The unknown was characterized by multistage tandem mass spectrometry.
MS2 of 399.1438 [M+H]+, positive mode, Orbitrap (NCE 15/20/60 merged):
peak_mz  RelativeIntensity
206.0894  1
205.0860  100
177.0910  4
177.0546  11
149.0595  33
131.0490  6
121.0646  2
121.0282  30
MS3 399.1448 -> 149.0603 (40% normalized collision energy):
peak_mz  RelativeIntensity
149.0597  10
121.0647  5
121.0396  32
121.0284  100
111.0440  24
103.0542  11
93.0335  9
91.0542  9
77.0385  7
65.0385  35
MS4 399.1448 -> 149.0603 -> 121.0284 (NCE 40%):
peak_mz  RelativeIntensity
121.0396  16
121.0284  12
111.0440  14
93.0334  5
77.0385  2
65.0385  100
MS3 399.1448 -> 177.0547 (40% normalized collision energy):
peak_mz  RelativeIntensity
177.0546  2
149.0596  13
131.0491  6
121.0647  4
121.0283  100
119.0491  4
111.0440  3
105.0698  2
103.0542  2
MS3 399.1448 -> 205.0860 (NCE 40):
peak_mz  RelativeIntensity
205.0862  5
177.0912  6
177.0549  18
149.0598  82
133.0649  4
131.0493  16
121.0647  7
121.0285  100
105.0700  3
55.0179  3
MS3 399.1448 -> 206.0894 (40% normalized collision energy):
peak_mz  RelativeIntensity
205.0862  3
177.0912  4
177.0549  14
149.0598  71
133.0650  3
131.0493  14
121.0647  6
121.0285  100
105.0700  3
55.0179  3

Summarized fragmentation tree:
C22H23O7+ -(C13H14O5)-> C9H9O2+ -(C2H4)-> C7H5O2+
C22H23O7+ -(C12H14O4)-> C10H9O3+
C22H23O7+ -(C10H10O4)-> C12H13O3+
1. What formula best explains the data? C22H22O7
2. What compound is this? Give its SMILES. CCOc1ccc(C(=O)CCC(=O)OCC(=O)c2ccc3c(c2)OCCO3)cc1
